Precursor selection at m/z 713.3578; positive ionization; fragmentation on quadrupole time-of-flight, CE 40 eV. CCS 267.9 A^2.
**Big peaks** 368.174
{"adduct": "[2M+Na]+", "formula": "C22H23N3O"}
